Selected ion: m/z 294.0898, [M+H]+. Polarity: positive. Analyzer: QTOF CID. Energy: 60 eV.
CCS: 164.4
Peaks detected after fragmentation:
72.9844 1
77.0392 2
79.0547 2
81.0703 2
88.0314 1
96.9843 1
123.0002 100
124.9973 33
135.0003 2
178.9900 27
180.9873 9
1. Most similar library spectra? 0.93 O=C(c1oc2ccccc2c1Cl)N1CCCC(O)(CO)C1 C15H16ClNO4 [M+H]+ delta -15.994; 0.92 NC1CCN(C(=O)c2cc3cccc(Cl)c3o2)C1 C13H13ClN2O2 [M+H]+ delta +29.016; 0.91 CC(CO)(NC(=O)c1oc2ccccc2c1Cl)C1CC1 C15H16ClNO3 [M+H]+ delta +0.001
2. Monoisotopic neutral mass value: 293.0819
3. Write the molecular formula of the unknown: C15H16ClNO3
4. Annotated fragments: 178.9900 C9H4ClO2+; 123.0002 C7H4Cl+
5. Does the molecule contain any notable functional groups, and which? amide; alcohol; benzene ring; furan; aryl chloride
6. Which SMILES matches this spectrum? O=C(NCC(CO)C1CC1)c1oc2ccccc2c1Cl
